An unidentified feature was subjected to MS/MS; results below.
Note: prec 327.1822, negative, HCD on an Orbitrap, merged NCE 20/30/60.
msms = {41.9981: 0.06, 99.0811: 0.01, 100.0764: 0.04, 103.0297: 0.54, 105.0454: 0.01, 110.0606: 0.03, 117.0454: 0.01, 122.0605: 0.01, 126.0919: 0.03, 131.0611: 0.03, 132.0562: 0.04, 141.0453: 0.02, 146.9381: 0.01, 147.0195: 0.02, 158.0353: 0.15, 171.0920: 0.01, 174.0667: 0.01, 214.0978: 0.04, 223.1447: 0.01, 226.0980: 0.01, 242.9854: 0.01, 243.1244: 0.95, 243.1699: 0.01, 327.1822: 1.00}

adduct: [M-H]-
neutral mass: 328.1899
precursor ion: C18H23N4O2-
fragments: 243.1244 C13H15N4O-, 158.0353 C8H4N3O-, 103.0297 C6H3N2-
diagnostic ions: 41.9981 = cyanate
formula: C18H24N4O2
rdbe: 9
smiles: CCC(C)C(=O)N1CCCC(C(=O)NCc2ccnc(C#N)c2)C1
